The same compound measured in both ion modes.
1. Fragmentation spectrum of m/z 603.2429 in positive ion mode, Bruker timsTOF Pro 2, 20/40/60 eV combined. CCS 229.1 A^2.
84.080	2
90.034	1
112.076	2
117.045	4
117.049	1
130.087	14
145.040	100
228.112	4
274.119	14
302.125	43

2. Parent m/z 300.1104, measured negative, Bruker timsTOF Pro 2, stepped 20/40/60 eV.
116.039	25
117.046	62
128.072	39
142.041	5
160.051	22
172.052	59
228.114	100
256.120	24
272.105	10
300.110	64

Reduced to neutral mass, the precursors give 301.1178 from 603.2429 as [2M+H]+, 301.1177 from 300.1104 as [M-H]-.
1. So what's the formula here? C14H15N5O3
2. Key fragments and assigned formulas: from the [2M+H]+ precursor, 302.125 C14H16N5O3+, 130.087 C6H12NO2+
3. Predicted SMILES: CC1(C(=O)O)CCN(C(=O)c2ccc(-n3cnnn3)cc2)C1
